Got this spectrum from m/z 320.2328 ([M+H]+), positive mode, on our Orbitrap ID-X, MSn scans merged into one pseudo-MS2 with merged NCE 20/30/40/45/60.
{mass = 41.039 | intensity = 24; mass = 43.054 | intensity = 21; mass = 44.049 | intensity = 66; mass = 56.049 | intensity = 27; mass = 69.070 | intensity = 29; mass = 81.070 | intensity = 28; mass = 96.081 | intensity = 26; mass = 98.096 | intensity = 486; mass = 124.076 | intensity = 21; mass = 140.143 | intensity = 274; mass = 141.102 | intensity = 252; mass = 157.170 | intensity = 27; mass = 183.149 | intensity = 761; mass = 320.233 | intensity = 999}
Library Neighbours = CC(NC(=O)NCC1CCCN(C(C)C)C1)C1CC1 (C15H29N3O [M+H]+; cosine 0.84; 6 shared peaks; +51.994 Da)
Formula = C18H29N3O2
Fragments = 183.149 C10H19N2O+, 141.102 C7H13N2O+, 140.143 C9H18N+, 98.096 C6H12N+, 44.049 C2H6N+
Smiles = N1(C(C)C)CCC(CNC(=O)NCCOc2ccccc2)CC1
